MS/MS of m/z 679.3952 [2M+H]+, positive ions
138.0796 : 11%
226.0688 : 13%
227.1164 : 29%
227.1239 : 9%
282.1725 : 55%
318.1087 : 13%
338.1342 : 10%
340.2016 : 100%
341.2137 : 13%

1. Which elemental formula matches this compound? C20H25N3O2
2. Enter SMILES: Cn1ccc(CNC(C(=O)N2CCCCC2)c2ccccc2)cc1=O
3. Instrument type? Bruker timsTOF Pro 2
4. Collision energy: 20/40/60 eV combined
5. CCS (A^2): 246.6
